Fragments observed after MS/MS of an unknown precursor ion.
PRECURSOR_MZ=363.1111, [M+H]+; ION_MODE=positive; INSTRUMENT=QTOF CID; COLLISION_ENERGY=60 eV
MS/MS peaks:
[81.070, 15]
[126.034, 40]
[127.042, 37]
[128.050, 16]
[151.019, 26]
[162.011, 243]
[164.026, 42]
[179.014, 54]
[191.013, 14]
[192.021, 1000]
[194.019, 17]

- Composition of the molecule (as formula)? C18H19ClN2O4
- Compound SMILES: O=C(COc1ccc(Cl)c2cccnc12)NC1CCC(C(=O)O)CC1
- Identified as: 4-{2-[(5-chloroquinolin-8-yl)oxy]acetamido}cyclohexane-1-carboxylic acid
